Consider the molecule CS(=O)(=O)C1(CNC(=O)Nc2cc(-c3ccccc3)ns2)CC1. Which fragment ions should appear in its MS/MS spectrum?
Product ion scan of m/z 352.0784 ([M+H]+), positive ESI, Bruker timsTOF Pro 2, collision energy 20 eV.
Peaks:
strong (>30%): 150.0589 203.0284 352.0791
medium (5-30%): 177.0487
Collision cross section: 181.3
